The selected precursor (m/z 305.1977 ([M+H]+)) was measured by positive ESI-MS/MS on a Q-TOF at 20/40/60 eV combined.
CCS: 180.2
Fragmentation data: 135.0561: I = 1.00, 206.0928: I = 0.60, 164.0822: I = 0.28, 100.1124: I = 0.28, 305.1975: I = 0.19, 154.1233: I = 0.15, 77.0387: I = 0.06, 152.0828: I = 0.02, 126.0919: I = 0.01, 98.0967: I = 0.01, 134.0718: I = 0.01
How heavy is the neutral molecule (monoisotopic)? 304.1899. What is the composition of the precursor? C16H25N4O2+. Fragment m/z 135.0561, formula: C7H7N2O+. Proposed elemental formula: C16H24N4O2. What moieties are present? amide; piperidine; pyrazole. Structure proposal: CC1CCCCN1C(=O)CCNC(=O)c1cc(C2CC2)[nH]n1.
